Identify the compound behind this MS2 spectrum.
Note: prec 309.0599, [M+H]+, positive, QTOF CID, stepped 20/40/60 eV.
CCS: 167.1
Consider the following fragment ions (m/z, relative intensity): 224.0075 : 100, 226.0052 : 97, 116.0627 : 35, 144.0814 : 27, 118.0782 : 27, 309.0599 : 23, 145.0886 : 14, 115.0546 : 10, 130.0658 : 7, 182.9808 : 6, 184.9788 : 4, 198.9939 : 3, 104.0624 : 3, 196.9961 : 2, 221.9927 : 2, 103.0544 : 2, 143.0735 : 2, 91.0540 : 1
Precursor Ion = C14H18BrN2O+
Formula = C14H17BrN2O
Rdbe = 7
Smiles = O=C(CN1CCc2cc(Br)ccc2C1)NC1CC1
